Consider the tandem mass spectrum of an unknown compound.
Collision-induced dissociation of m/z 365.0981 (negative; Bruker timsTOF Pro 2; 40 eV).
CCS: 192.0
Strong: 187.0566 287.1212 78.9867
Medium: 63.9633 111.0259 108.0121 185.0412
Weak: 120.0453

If [M-H]- is correct, the neutral compound is 365.0981 + 1.0073 = 366.1054 Da.
Accurate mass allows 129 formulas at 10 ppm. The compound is C17H19FN2O4S (+1.1 ppm, 9 rings plus double bonds).
Explaining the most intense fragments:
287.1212 C16H16FN2O2-, loss of CH2O2S
187.0566 C12H8FO-, loss of C5H10N2O3S
185.0412 C12H6FO-, loss of C5H12N2O3S
120.0453 C7H6NO-, loss of C10H12FNO3S
111.0259 C6H4FO-, loss of C11H14N2O3S
108.0121 C2H6NO2S-, loss of C15H12FNO2
78.9867 CH3O2S-, loss of C16H15FN2O2
63.9633 O2S-, loss of C17H18FN2O2
Q: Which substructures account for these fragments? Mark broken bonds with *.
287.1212 *N(C)CC(=O)NCc1ccc(Oc2ccc(F)cc2)cc1
187.0566 *c1ccc(Oc2ccc(F)cc2)cc1
185.0412 *c1ccc(Oc2ccc(F)cc2)cc1
120.0453 *NCc1ccc(O*)cc1
Hit: N-{[4-(4-fluorophenoxy)phenyl]methyl}-2-(N-methylmethanesulfonamido)acetamide, C17H19FN2O4S, CN(CC(=O)NCc1ccc(Oc2ccc(F)cc2)cc1)S(C)(=O)=O
